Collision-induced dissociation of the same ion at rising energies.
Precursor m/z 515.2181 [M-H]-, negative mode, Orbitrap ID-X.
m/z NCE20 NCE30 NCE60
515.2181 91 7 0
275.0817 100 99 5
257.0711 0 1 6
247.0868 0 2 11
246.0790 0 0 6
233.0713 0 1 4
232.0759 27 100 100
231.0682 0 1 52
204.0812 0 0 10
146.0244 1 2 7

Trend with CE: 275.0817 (C17H11N2O2-) dominant early, 232.0759 (C16H10NO-) dominant late.
FRAGMENTS	275.0817 C17H11N2O2-; 247.0868 C16H11N2O-; 232.0759 C16H10NO-
FORMULA	C31H28N6O2
SMILES	c1(O)ccc2c(c1)C(c1c(CNCc3ccc4ccn(Cc5cn(C)cn5)c4c3)[nH]c3ccccc13)NC2=O
